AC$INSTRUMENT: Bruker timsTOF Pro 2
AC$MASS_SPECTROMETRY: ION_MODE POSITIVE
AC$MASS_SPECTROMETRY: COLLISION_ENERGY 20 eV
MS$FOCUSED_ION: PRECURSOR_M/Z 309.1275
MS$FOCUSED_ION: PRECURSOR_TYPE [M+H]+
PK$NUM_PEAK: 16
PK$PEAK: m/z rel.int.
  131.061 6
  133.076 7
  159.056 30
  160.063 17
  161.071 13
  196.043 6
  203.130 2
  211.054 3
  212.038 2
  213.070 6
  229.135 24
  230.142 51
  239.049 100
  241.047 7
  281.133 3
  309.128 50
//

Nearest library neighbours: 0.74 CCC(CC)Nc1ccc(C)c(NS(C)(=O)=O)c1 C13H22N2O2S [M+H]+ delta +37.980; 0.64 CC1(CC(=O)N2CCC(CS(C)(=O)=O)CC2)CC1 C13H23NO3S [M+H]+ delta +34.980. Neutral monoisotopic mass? 308.1195. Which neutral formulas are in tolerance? C9H19F3N2O6 (+2.3 ppm), C15H20N2O3S (+2.5 ppm), C13H22F2N2S2 (+3.2 ppm); 41 CHNOPSFCl formulas within 10 ppm. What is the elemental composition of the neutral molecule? C15H20N2O3S. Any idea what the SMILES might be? CC(C(=O)Nc1cccc2c1CCN2S(C)(=O)=O)C1CC1.
